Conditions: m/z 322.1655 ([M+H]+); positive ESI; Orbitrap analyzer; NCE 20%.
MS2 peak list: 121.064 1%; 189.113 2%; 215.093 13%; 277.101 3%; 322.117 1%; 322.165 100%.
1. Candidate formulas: C14H24FNO6 (-1.7 ppm), C18H19N5O (-2.3 ppm), C15H25F2NO2S (+2.5 ppm), C10H21ClFN9 (-3.2 ppm), C12H24ClN5O3 (+4.5 ppm); 12 CHNOPSFCl formulas within 5 ppm
2. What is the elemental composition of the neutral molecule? C18H19N5O
3. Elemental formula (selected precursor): C18H20N5O+
4. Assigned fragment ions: 215.093 C11H11N4O+
5. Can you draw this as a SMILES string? Cc1ccccc1NC(=O)NCc1cc(-c2ccncc2)nn1C
